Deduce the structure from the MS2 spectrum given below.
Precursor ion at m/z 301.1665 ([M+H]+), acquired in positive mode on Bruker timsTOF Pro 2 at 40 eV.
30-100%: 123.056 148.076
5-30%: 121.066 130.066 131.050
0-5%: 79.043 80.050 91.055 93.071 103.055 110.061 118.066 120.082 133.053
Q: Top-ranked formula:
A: C16H20N4O2
Q: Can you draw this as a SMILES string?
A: Cc1nn(C)cc1C(=O)N(C)C1CCOC1c1cccnc1
